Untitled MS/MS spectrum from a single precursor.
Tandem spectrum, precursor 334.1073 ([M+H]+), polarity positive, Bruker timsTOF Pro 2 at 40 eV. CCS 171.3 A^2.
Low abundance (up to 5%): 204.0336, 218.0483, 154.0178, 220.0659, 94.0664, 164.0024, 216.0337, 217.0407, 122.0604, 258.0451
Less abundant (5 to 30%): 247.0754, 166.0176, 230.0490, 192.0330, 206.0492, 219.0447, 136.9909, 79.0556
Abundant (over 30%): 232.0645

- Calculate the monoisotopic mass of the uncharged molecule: 333.0993
- What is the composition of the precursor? C15H17ClN5O2+
- Annotate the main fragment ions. 247.0754 C12H12ClN4+, 232.0645 C12H11ClN3+, 230.0490 C12H9ClN3+, 192.0330 C9H7ClN3+, 166.0176 C7H5ClN3+
- Note: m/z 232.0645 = C12H11ClN3+
- Which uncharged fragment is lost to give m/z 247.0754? C3H5NO2
- Top-ranked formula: C15H16ClN5O2
- Ring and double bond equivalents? 10
- Which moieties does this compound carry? alcohol; nitrile; pyridine; piperidine; aryl chloride
- Inferred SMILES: Cc1noc(CC2(O)CCCN(c3ccc(Cl)c(C#N)n3)C2)n1
- Can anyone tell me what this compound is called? 3-chloro-6-{3-hydroxy-3-[(3-methyl-1,2,4-oxadiazol-5-yl)methyl]piperidin-1-yl}pyridine-2-carbonitrile
